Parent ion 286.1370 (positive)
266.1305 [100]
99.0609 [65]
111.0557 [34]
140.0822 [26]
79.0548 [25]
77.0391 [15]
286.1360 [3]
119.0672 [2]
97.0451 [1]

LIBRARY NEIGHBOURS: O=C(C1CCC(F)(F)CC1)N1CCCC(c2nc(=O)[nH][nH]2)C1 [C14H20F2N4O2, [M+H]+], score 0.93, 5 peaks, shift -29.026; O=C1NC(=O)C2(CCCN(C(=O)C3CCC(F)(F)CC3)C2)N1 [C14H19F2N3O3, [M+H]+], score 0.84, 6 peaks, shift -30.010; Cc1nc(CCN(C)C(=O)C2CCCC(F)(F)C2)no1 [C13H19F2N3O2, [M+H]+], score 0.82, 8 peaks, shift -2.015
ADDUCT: [M+H]+
CANDIDATE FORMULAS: C10H18F3N3O3 (-1.1 ppm), C13H17F2N3O2 (+2.9 ppm), C8H15F4N7 (-9.8 ppm); 20 CHNOPSFCl formulas within 10 ppm
FORMULA: C13H17F2N3O2
NEUTRAL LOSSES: FH (hydrogen fluoride) to 266.1305
NAME: 5-[1-(3,3-difluorocyclohexanecarbonyl)azetidin-3-yl]-3-methyl-1,2,4-oxadiazole
SMILES: Cc1noc(C2CN(C(=O)C3CCCC(F)(F)C3)C2)n1
INSTRUMENT: Bruker timsTOF Pro 2
COLLISION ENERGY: 20/40/60 eV combined
